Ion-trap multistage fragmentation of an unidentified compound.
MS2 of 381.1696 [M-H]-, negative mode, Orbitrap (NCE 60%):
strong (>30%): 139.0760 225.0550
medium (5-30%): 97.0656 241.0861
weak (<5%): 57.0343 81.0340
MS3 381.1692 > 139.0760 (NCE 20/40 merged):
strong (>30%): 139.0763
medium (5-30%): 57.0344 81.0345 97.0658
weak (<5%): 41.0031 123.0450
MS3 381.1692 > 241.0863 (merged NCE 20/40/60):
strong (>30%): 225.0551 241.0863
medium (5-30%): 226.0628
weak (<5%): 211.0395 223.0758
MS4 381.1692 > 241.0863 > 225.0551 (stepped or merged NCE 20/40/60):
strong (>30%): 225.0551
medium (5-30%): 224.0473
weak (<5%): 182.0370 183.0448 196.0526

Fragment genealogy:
C23H25O5- -(C15H14O3)-> C8H11O2-
C23H25O5- -(C8H12O2)-> C15H13O3- -(CH4)-> C14H9O3-
Top-ranked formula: C23H26O5
Resolved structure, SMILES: CC1(C)CC(=O)C2=C(C1)OC1=C(C(=O)CC(C)(C)C1)C2c1ccc(O)cc1O
